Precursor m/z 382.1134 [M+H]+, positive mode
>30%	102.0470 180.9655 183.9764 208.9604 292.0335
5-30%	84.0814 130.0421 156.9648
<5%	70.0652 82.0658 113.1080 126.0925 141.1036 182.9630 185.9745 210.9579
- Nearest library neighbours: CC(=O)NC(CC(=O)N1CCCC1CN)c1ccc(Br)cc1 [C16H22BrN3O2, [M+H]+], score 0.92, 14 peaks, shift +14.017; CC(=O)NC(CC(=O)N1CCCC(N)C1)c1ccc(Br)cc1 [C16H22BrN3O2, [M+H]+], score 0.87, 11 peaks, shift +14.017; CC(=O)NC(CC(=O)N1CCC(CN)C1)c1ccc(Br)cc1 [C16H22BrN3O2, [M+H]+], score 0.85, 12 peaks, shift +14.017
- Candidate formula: C17H24BrN3O2
- 2D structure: CNCC1CCCN1C(=O)CC(NC(C)=O)c1ccc(Br)cc1
- Instrument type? Bruker timsTOF Pro 2
- Energy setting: 60 eV
- Collision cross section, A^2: 185.4
